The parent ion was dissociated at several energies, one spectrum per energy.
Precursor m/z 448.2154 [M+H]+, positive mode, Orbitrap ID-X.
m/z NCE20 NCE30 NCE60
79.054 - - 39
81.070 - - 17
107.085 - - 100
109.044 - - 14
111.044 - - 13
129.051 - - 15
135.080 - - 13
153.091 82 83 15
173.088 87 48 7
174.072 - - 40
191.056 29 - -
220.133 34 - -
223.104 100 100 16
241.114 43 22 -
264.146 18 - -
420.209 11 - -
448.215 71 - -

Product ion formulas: 153.091 C9H13O2+, 135.080 C9H11O+, 111.044 C6H7O2+, 109.044 C7H6F+, 107.085 C8H11+, 81.070 C6H9+, 79.054 C6H7+. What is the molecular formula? C22H27F2N5O3. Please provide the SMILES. CC(F)(F)c1ccc(Cn2cc(CCNC(=O)C34CCC(C(=O)O)(CC3)CC4)nn2)nc1.
